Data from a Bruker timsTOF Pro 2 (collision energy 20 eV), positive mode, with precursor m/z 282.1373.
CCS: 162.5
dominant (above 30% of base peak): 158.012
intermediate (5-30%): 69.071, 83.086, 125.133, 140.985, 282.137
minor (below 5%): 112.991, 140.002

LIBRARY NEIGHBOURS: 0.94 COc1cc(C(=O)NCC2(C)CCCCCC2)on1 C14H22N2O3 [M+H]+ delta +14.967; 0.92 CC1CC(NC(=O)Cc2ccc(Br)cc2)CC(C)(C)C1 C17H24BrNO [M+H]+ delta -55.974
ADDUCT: [M+H]+
NEUTRAL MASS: 281.1295
CANDIDATE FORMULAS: C10H21FN3O3P (-1.5 ppm), C14H20ClN3O (+1.9 ppm), C12H24FNOS2 (+6.0 ppm), C9H20FN5O2S (-7.6 ppm), C7H16F5N5O (+9.0 ppm); 20 CHNOPSFCl formulas within 10 ppm
FORMULA: C14H20ClN3O
FRAGMENTS: 158.012 C5H5ClN3O+; 140.985 C5H2ClN2O+; 125.133 C9H17+; 83.086 C6H11+; 69.071 C5H9+
GROUPS: amide, pyrimidine, aryl chloride
SMILES: C1CC(C)(C)CC(C)C1NC(=O)c1ncncc1Cl
